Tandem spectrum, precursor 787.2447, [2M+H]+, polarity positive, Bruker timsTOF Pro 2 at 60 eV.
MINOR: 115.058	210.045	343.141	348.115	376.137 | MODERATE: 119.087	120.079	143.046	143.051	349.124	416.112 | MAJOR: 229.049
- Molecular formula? C20H18F3NO4
- Annotated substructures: carboxylic acid; amide; benzene ring; trifluoromethyl
- Structure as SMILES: O=C(O)C(CNC(=O)C1CC1c1ccccc1OC(F)(F)F)c1ccccc1
